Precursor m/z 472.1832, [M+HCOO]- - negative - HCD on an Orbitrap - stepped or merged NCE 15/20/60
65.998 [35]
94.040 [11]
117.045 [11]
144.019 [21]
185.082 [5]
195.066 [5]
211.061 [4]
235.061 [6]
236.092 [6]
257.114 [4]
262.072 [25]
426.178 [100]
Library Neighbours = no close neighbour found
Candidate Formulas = C17H30FNO10 (-0.9 ppm), C20H33Cl2F2NO2 (-1.5 ppm), C21H28ClF2N3O2 (+2.8 ppm), C22H21N9O (-4.5 ppm); 63 CHNOPSFCl formulas within 5 ppm
Formula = C22H21N9O
Rdbe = 17
Groups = amide; aniline nitrogen; benzene ring; piperazine; imidazole; pyrimidine
Smiles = O=C(c1cn(-c2cc(Nc3ccccc3)ncn2)cn1)N1CCN(c2ncccn2)CC1
Name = N-PHENYL-6-{4-[4-(PYRIMIDIN-2-YL)PIPERAZINE-1-CARBONYL]-1H-IMIDAZOL-1-YL}PYRIMIDIN-4-AMINE
